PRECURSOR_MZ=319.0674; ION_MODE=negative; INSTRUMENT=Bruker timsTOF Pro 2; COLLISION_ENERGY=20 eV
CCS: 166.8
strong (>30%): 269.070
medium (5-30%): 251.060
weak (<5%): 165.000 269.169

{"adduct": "[M-H]-", "formula": "C13H15ClF2N2O3", "smiles": "CC(C)C(NC(=O)c1cc(Cl)ccc1OC(F)F)C(N)=O"}
